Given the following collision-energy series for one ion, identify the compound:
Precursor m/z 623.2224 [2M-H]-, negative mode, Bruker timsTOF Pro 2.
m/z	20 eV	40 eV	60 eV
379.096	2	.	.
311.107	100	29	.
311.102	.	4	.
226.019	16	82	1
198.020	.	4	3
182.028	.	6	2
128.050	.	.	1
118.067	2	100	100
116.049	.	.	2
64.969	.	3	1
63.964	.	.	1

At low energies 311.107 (C14H19N2O4S-) dominates the spectrum; 118.067 (C8H8N-) does so at high energies.
Fragments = 311.107 C14H19N2O4S-; 226.019 C9H8NO4S-; 118.067 C8H8N-
Formula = C14H20N2O4S
Smiles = CC1CCCN1S(=O)(=O)NC(Cc1ccccc1)C(=O)O
